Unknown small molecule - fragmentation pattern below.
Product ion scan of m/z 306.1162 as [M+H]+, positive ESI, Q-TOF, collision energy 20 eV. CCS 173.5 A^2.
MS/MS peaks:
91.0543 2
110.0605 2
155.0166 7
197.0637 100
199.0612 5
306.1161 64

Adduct [M+H]+ -> M = 306.1162 - 1.0073 = 305.1089 Da
Of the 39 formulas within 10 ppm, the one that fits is C16H19NO3S (+1.2 ppm, RDBE 8).
Key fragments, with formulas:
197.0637 C10H13O2S+, loss of C6H7NO
155.0166 C7H7O2S+, loss of C9H13NO
Likely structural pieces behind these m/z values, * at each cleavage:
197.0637 *CCCS(=O)(=O)c1cccc(C)c1
155.0166 *S(=O)(=O)c1cccc(C)c1
Our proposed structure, Cc1cccc(S(=O)(=O)CCCOc2ccc(C)nc2)c1, matches the formula C16H19NO3S.
